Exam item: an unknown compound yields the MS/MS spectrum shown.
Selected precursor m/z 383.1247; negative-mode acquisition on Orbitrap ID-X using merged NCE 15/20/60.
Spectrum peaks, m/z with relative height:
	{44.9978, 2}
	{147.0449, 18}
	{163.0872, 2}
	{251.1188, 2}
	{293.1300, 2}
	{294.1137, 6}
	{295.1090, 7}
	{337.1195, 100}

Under [M+HCOO]-, neutral M equals 383.1247 - 44.9982 = 338.1265 Da.
35 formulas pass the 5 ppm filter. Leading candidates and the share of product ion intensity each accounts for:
C19H18N2O4 -0.5 ppm, 100%
C9H16F2N8O4 +0.7 ppm, 100%
C14H19ClN6O2 +2.1 ppm, 100%
C12H18N8O2S -2.5 ppm, 100%
C13H19N6O3P +2.6 ppm, 100%
Coverage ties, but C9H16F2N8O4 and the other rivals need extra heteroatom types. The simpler C19H18N2O4 is right (-0.5 ppm; RDBE 12).
Fragment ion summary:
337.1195 C19H17N2O4-, loss of formic acid from the adduct (CH2O2)
295.1090 C17H15N2O3-, loss of C3H4O3
294.1137 C18H16NO3-, loss of C2H3NO3
147.0449 C9H7O2-, loss of C11H12N2O4
Bond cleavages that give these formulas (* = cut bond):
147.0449 *CC1OC(=O)c2ccccc21
Structure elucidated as CCC(=O)Nc1ccc(NC(=O)CC2OC(=O)c3ccccc32)cc1; its formula is C19H18N2O4.
